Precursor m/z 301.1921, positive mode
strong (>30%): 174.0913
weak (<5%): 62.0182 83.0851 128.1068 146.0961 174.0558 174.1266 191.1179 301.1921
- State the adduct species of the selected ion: [M+H]+
- Give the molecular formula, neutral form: C18H24N2O2
- Note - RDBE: 8
- Tentative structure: Cc1ccc(N2CC(NC(=O)C3CCCCC3)CC2=O)cc1
- MS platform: Orbitrap ID-X
- Which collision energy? NCE 30
